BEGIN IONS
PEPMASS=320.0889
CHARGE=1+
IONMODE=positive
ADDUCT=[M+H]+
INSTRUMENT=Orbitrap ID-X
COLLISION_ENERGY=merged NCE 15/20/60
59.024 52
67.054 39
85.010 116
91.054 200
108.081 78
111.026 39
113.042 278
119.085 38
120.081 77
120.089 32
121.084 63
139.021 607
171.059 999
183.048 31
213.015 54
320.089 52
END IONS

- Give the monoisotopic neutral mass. 319.0813
- Formula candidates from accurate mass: C15H9N7O2 (-0.5 ppm), C15H17N3OS2 (+1.0 ppm), C9H15Cl2N9 (-3.5 ppm), C11H18Cl2F3N3 (-4.3 ppm); 33 CHNOPSFCl formulas within 5 ppm
- Formula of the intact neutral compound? C15H17N3OS2
- What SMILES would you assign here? CCc1cc(C(=O)NNC(=S)NCc2ccccc2)cs1
